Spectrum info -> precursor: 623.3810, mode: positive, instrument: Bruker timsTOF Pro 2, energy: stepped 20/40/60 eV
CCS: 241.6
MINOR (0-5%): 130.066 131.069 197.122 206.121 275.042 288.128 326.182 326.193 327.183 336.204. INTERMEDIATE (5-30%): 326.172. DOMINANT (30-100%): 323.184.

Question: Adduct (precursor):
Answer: [2M+Na]+
Question: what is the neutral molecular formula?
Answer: C17H24N4O
Question: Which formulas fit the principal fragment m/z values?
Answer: 323.184 C17H24N4NaO+, 130.066 C9H8N+
Question: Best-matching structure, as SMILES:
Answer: CCc1ccccc1CNC(=O)NCc1ccn(C(C)C)n1
